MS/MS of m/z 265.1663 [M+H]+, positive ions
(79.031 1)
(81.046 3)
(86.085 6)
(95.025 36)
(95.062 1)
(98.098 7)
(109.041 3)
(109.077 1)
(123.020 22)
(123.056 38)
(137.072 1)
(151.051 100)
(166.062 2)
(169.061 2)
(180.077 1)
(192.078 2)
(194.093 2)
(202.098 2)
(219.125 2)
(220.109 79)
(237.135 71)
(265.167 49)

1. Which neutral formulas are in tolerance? C13H20N4O2 (+1.5 ppm), C11H25N2O3P (-4.8 ppm), C12H24O6 (+6.6 ppm); 7 CHNOPSFCl formulas within 10 ppm
2. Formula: C13H20N4O2
3. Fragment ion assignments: 237.135 C11H17N4O2+; 220.109 C11H14N3O2+; 151.051 C7H7N2O2+; 123.056 C6H7N2O+; 123.020 C5H3N2O2+; 98.098 C6H12N+; 95.025 C4H3N2O+; 86.085 C4H10N2+
4. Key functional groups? amide; tertiary amine; pyrrolidine
5. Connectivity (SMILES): C1(N(C)C)CCN(C(=O)c2cnc(OCC)cn2)C1
6. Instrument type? Bruker timsTOF Pro 2
7. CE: 20/40/60 eV combined
8. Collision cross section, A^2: 163.7
